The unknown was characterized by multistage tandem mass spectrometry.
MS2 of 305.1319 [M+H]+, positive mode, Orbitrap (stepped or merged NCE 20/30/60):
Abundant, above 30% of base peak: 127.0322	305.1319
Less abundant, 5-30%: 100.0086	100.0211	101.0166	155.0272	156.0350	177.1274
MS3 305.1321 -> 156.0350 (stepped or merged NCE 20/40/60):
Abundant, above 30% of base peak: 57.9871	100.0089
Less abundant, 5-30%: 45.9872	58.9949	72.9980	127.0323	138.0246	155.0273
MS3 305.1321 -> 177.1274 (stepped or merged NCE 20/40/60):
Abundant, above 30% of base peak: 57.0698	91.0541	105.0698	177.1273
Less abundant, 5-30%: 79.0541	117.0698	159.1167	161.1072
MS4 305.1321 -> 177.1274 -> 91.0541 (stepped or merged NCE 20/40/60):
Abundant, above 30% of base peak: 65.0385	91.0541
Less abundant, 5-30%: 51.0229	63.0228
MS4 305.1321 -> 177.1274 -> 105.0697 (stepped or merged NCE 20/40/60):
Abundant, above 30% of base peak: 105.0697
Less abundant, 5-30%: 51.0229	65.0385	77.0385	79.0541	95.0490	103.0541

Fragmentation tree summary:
C16H21N2O2S+ -(C10H13O)-> C6H8N2OS+
C16H21N2O2S+ -(C4H4N2OS)-> C12H17O+ -(C5H10O)-> C7H7+
C16H21N2O2S+ -(C4H4N2OS)-> C12H17O+ -(C4H8O)-> C8H9+
{"formula": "C16H20N2O2S", "smiles": "CC(Oc1ccc(C(C)(C)C)cc1)C(=O)Nc1nccs1"}
